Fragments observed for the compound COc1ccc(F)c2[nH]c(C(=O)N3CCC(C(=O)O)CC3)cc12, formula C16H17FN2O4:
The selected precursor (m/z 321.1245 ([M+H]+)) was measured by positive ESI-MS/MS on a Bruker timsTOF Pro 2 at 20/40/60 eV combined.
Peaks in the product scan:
84.0818:11 107.0300:7 110.0609:6 112.0765:30 128.0715:8 130.0870:46 137.0404:39 149.0277:4 156.0661:22 164.0511:44 192.0463:100 321.1250:25
CCS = 175.5
